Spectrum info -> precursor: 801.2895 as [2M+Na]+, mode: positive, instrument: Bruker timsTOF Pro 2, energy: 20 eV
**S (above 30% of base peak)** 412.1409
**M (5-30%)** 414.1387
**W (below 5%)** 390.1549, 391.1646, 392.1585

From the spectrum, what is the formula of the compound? C20H24ClN3O3.
